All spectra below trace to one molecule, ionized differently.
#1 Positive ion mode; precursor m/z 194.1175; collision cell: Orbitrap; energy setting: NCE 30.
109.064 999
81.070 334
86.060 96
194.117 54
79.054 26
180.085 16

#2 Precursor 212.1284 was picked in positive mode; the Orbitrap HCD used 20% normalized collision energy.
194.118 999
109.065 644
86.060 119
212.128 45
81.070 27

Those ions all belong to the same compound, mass 211.1208 from 194.1175 as [M+H-H2O]+, 211.1211 from 212.1284 as [M+H]+.
Elemental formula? C11H17NO3
For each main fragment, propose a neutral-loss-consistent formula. from the [M+H]+ precursor, 194.118 C11H16NO2+, 109.065 C7H9O+, 86.060 C4H8NO+
Proposed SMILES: O=C(O)C1CCCCC1N1CCCC1=O
